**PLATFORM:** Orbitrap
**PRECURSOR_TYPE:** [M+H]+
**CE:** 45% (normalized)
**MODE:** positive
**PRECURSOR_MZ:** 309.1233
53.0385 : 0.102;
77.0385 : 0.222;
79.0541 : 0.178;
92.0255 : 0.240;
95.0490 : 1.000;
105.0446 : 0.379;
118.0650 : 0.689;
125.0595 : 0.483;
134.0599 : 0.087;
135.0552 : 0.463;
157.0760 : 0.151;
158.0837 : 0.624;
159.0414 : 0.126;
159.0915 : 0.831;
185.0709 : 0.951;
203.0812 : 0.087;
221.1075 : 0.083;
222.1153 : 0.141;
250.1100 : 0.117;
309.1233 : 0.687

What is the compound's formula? C18H16N2O3. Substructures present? ester, methoxy, benzene ring, pyrazole. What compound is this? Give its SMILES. COc1ccc(OC(=O)c2cnn(-c3ccccc3)c2C)cc1.
